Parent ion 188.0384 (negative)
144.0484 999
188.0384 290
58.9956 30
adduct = [M-H]-
formula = C7H11NO3S
smiles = CC1(C)SCC(C(=O)O)NC1=O
instrument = Orbitrap ID-X
collision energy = NCE 20
